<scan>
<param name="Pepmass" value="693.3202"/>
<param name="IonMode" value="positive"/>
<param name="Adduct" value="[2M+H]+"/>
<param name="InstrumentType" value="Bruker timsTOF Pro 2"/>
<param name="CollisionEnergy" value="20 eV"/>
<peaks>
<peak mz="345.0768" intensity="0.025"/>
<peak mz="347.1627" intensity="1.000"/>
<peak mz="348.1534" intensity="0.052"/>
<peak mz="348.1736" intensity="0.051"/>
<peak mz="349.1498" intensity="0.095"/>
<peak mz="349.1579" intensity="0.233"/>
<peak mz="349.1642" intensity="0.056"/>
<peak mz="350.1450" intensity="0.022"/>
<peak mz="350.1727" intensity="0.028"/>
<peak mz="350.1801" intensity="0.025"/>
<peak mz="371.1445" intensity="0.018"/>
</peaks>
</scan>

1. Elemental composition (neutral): C18H23ClN4O
